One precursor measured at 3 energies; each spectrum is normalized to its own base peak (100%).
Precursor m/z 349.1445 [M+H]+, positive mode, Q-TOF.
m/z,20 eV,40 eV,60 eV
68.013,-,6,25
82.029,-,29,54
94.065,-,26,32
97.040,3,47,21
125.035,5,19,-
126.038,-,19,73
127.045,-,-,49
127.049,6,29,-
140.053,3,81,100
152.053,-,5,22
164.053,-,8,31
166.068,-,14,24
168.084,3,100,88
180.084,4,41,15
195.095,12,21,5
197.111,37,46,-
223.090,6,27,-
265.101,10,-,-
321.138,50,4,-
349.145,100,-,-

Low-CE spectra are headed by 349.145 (C15H21N6O2S+); high-CE spectra are headed by 140.053 (C7H10NS+).
Empirical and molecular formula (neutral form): C15H20N6O2S. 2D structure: c1(CC)csc(C2CCCN(C(=O)c3cn(CC(N)=O)nn3)C2)n1. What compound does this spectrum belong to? 2-{4-[3-(4-ethyl-1,3-thiazol-2-yl)piperidine-1-carbonyl]-1H-1,2,3-triazol-1-yl}acetamide.
